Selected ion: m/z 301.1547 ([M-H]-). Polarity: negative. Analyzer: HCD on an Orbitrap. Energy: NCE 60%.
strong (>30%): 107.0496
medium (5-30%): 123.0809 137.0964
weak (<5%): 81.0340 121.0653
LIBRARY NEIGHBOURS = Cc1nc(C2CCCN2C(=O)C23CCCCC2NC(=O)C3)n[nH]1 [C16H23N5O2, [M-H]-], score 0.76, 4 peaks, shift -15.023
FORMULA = C17H22N2O3
FRAGMENTS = 123.0809 C8H11O-; 107.0496 C7H7O-
RDBE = 8
SMILES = Cc1ccccc1OCC(=O)NN=C1CC(=O)CC(C)(C)C1
